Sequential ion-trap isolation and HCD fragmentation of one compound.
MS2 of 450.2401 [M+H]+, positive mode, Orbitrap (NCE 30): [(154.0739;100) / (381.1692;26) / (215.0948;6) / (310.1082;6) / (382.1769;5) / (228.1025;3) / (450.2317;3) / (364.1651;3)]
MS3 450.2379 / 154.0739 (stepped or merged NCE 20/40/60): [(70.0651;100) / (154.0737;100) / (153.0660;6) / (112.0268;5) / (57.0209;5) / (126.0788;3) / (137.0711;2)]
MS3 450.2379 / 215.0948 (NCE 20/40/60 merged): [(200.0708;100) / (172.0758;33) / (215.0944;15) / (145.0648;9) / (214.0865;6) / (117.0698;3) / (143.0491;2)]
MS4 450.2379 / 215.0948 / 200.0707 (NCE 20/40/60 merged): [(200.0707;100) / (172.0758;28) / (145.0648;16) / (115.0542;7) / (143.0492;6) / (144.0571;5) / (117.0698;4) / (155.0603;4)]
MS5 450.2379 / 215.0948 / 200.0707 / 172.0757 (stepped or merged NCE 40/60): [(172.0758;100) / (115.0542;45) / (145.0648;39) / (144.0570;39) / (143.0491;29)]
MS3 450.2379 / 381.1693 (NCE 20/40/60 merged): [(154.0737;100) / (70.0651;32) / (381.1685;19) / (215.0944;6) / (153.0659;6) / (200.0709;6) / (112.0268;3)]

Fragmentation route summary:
C26H32N3O4+, minus C19H22NO2 gives C7H10N2O2+
C26H32N3O4+, minus C13H19N2O2 gives C13H13NO2+, minus CH3 gives C12H10NO2+, minus CO gives C11H10NO+
C26H32N3O4+, minus C5H9 gives C21H23N3O4+
FORMULA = C26H31N3O4
CLASS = Organoheterocyclic compounds > Benzopyrans > 1-benzopyrans
NAME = Asperversiamide H
SMILES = C=CC(C)(C)C1(CC2NC(=O)C3CCCN3C2=O)C(=O)Nc2cc3c(cc21)C=CC(C)(C)O3
MAIN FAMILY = Trichocomaceae
